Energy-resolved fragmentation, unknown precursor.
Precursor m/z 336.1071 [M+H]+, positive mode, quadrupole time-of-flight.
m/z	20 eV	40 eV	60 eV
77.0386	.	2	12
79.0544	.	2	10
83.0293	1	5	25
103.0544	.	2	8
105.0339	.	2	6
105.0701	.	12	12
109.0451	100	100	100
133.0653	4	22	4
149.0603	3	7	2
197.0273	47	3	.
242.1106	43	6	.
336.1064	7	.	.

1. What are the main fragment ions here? 197.0273 C9H9O3S+; 133.0653 C9H9O+; 109.0451 C7H6F+; 105.0701 C8H9+; 79.0544 C6H7+; 77.0386 C6H5+
2. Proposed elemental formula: C17H18FNO3S
3. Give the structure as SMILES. c1cc2c(cc1S(=O)(=O)N(C)Cc1cccc(F)c1)CCCO2
4. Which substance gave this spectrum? N-[(3-fluorophenyl)methyl]-N-methyl-3,4-dihydro-2H-1-benzopyran-6-sulfonamide
